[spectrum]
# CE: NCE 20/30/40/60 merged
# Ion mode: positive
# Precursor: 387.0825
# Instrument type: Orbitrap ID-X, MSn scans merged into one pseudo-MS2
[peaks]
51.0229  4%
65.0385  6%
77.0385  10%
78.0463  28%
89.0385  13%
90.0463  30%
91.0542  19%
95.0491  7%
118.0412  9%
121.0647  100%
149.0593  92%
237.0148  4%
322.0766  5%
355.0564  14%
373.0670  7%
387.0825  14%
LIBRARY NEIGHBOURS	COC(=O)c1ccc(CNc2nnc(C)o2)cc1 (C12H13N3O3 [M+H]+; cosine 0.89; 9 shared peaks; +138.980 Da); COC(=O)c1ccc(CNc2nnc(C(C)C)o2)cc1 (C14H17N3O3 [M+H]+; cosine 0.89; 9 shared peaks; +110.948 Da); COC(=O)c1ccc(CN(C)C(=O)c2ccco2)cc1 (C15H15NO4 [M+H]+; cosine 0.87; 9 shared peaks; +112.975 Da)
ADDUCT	[M+H]+
CANDIDATE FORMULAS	C15H22F3O2PS2 (+0.3 ppm), C12H19ClF4O7 (-0.8 ppm), C19H18N2O3S2 (-1.7 ppm), C12H23F4O3PS2 (-2.6 ppm); 99 CHNOPSFCl formulas within 5 ppm
FORMULA	C19H18N2O3S2
FRAGMENTS	149.0593 C9H9O2+; 121.0647 C8H9O+; 91.0542 C7H7+; 90.0463 C7H6+; 78.0463 C6H6+
DIAGNOSTIC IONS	91.0542 = benzyl/tropylium, 77.0385 = phenyl
SMILES	O(C)C(=O)c1ccc(CSc2nc3sc4c(c3c(=O)n2C)CCC4)cc1
